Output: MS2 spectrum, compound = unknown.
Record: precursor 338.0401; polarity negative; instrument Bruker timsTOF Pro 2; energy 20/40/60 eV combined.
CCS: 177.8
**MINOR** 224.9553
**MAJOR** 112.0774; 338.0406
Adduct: [M-H]-
Formula: C15H18BrNO3
Smiles: C1(C(=O)NC(CC(=O)O)c2ccc(Br)cc2)CC(C)C1
